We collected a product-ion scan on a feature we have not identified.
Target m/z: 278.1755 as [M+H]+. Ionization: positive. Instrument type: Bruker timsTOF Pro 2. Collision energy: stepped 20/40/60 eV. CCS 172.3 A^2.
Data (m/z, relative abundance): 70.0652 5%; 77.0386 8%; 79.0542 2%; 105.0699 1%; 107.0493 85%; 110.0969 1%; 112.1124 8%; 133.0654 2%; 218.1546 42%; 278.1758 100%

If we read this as [M+H]+, the neutral should be 278.1755 - 1.0073 = 277.1682 Da.
Candidates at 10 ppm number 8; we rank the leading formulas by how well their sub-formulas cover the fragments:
C16H23NO3 +1.6 ppm, 100%
C10H24N5O2P +5.3 ppm, 38%
C9H20FN7O2 +7.1 ppm, 38%
C11H24ClN5O +4.6 ppm, 36%
C14H20FN5 -7.4 ppm, 16%
The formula C16H23NO3 best accounts for the observed fragments, at +1.6 ppm and RDBE 6.
MS2 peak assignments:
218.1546 C14H20NO+, loss of acetic acid (C2H4O2)
112.1124 C7H14N+, loss of C9H10O3
107.0493 C7H7O+, loss of C9H17NO2; hydroxybenzyl
77.0386 C6H5+, loss of C10H19NO3; phenyl
70.0652 C4H8N+, loss of C12H16O3
Fragment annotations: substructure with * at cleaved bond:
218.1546 *CN1CCC(CCc2ccc(O)cc2)CC1
107.0493 *Cc1ccc(O)cc1
77.0386 *c1ccc(*)cc1
Matched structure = 3-{4-[2-(4-hydroxyphenyl)ethyl]piperidin-1-yl}propanoic acid, C16H23NO3, O=C(O)CCN1CCC(CCc2ccc(O)cc2)CC1
